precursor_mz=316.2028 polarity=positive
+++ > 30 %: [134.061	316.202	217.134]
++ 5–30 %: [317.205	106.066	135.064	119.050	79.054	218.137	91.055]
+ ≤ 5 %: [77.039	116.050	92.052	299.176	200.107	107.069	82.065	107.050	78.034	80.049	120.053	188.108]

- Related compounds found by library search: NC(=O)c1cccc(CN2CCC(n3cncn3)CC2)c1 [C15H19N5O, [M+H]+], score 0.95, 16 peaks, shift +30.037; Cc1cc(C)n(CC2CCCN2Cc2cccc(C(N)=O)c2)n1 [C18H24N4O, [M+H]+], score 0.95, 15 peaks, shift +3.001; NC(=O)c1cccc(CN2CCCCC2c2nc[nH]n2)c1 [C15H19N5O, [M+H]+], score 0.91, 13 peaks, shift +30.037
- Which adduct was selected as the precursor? [M+H]+
- Candidate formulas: C18H25N3O2 (+2.7 ppm), C17H30ClNO2 (-3.1 ppm), C15H29ClF3N (+4.6 ppm), C11H22FN9O (+7.6 ppm); 18 CHNOPSFCl formulas within 10 ppm
- Identify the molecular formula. C18H25N3O2
- MS2 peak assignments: 217.134 C13H17N2O+, 134.061 C8H8NO+, 119.050 C8H7O+, 106.066 C7H8N+, 79.054 C6H7+
- Any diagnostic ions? 91.055 = benzyl/tropylium; 77.039 = phenyl
- Unsaturation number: 8
- Structure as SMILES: NC(=O)c1cccc(CN2CCCC(N3CCCCC3=O)C2)c1
- Which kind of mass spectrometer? Bruker timsTOF Pro 2
- CE: 20/40/60 eV combined
- Collision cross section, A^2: 174.0
